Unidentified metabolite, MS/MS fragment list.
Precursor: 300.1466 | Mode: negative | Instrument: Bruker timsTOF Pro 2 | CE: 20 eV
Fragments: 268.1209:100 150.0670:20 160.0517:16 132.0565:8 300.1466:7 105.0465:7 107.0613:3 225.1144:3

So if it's [M-H]-, the molecule itself is 300.1466 + 1.0073 = 301.1539 Da.
Candidates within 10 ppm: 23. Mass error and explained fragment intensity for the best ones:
C15H19N5O2 0.0 ppm, 100%
C7H21ClFN9O -0.9 ppm, 76%
C12H20FN5O3 -3.8 ppm, 90%
C13H24N3O3P -5.5 ppm, 90%
C14H24ClN3O2 -6.1 ppm, 85%
Best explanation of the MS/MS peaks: C15H19N5O2 (0.0 ppm, RDBE 9).
MS2 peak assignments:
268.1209 C14H14N5O-, loss of methanol (CH4O)
160.0517 C8H6N3O-, loss of C7H12N2O
150.0670 C7H8N3O-, loss of C8H10N2O
132.0565 C7H6N3-, loss of C8H12N2O2
105.0465 C6H5N2-, loss of C9H13N3O2
Substructure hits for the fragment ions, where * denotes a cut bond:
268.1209 *C1CC(c2ncc[nH]2)N(C(=O)c2cnc(C)nc2C)C1
132.0565 *C1CC(c2ncc[nH]2)N(*)C1
105.0465 *c1cnc(C)nc1C
Final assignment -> 5-[(2S,4R)-2-(1H-imidazol-2-yl)-4-methoxypyrrolidine-1-carbonyl]-2,4-dimethylpyrimidine, C15H19N5O2, COC1CC(c2ncc[nH]2)N(C(=O)c2cnc(C)nc2C)C1
